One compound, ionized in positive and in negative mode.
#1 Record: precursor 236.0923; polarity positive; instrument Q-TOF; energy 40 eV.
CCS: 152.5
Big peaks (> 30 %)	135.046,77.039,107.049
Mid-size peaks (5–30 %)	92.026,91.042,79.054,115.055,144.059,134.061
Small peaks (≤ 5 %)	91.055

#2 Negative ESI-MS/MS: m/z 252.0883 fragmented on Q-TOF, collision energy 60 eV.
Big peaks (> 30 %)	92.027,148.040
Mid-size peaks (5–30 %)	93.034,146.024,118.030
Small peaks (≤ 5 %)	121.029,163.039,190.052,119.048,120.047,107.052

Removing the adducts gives 253.0956 from 236.0923 as [M+H-H2O]+; 253.0956 from 252.0883 as [M-H]-.
formula	C12H15NO5
fragments	from the [M+H-H2O]+ precursor, 135.046 C8H7O2+; 107.049 C7H7O+; 92.026 C6H4O+; 91.042 C6H5N+; 77.039 C6H5+
name	2-hydroxy-3-[(3-methoxyphenyl)formamido]-2-methylpropanoic acid
smiles	COc1cccc(C(=O)NCC(C)(O)C(=O)O)c1
